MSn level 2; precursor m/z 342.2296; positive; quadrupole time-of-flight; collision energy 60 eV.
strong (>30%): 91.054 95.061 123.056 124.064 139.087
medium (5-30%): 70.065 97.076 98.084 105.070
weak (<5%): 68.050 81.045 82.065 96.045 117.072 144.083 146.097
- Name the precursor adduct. [M+H]+
- What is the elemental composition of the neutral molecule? C19H27N5O
- Annotate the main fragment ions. 123.056 C6H7N2O+, 95.061 C5H7N2+, 91.054 C7H7+
- Do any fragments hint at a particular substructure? 91.054 = benzyl/tropylium
- Tentative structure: CN(Cc1cnn(C)c1)C(=O)CN1CCN(Cc2ccccc2)CC1
